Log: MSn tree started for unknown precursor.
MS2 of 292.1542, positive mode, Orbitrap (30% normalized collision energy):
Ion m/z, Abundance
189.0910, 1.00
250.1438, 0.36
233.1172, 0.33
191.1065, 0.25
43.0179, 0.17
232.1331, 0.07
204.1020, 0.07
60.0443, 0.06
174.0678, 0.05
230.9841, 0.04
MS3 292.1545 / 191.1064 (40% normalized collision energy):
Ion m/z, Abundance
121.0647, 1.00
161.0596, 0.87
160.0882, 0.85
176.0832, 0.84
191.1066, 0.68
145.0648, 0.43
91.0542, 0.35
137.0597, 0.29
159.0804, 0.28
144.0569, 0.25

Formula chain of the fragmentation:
C16H22NO4+, minus C4H7NO2 gives C12H15O2+
What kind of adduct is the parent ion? [M+H]+. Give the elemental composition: C16H21NO4. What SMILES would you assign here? COc1ccc(OC)c2c1CCC(NC(C)=O)(C(C)=O)C2.
